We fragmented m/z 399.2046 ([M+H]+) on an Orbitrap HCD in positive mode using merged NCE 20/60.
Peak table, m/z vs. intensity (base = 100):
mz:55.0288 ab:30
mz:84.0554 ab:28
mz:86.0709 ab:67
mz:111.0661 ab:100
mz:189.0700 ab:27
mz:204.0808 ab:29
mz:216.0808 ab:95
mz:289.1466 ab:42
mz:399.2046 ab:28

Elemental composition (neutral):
C22H22N8
Peak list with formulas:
216.0808 C16H10N+, 204.0808 C15H10N+, 189.0700 C15H9+, 111.0661 C4H7N4+, 86.0709 C3H8N3+, 84.0554 C3H6N3+, 55.0288 C2H3N2+
Compound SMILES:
C(=NNC1=NCCN1)c1c2ccccc2c(C=NNC2=NCCN2)c2ccccc12
Exam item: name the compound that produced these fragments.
Bisantrene
